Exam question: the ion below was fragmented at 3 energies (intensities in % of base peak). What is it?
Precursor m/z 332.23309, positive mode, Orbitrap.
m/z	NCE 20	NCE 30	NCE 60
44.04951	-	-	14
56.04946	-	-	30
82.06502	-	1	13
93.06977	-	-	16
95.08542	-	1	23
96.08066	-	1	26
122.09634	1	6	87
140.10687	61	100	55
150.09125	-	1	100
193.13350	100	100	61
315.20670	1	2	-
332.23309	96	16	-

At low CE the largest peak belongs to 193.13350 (C11H17N2O+); by high CE, 150.09125 (C9H12NO+) is largest.
1. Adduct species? [M+H]+
2. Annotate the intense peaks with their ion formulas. 193.13350 C11H17N2O+, 150.09125 C9H12NO+, 140.10687 C8H14NO+, 122.09634 C8H12N+, 96.08066 C6H10N+, 95.08542 C7H11+, 93.06977 C7H9+, 82.06502 C5H8N+
3. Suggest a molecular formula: C19H29N3O2
4. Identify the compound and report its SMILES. COc1cccc(N2CCN(C(=O)CCC3CCNCC3)CC2)c1
